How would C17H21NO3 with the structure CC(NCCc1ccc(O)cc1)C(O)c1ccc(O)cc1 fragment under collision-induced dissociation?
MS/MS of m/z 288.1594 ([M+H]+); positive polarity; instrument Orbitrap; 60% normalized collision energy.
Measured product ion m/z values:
77.0381 (18) [C6H5+]
91.0537 (48) [C7H7+]
93.0693 (56) [C7H9+]
95.0486 (37) [C6H7O+]
103.0537 (67) [C8H7+]
105.0693 (32) [C8H9+]
121.0642 (100) [C8H9O+]
133.0642 (19) [C9H9O+]
